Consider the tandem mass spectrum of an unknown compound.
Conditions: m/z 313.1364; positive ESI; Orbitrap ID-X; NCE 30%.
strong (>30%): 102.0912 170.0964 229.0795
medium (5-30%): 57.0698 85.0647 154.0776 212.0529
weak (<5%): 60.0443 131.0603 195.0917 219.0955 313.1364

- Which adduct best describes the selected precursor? [M+H]+
- Formula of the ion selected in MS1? C18H21N2OS+
- The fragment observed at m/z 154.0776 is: C12H10+
- Precursor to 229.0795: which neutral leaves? C5H8O
- Determine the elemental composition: C18H20N2OS
- double_bond_equivalents: 10
- Give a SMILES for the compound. c1ccc2c3c(ccc(NC(=S)NC(=O)CC(C)C)c13)CC2
